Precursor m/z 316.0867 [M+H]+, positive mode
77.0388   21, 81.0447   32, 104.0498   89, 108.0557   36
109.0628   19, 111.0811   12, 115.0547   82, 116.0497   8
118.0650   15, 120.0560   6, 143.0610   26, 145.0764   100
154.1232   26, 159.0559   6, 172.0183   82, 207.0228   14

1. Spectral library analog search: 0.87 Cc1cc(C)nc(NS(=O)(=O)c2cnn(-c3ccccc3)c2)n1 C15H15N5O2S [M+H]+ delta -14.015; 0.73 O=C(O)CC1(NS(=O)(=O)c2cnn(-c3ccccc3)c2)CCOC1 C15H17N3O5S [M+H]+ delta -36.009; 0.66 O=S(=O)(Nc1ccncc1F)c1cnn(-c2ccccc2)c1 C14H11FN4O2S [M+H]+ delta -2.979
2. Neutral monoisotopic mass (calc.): 315.0790
3. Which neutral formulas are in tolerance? C14H13N5O2S (+1.4 ppm), C13H15ClFN3O3 (+2.6 ppm), C11H11F2N5O4 (+4.8 ppm); 57 CHNOPSFCl formulas within 10 ppm
4. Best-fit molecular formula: C14H13N5O2S
5. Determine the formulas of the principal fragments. 145.0764 C9H9N2+; 143.0610 C9H7N2+; 108.0557 C5H6N3+; 81.0447 C4H5N2+; 77.0388 C6H5+
6. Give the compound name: N-(4-methylpyrimidin-2-yl)-1-phenyl-1H-pyrazole-4-sulfonamide
7. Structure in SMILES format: Cc1ccnc(NS(=O)(=O)c2cnn(-c3ccccc3)c2)n1
8. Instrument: Bruker timsTOF Pro 2
9. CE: 40 eV
10. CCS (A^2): 174.9
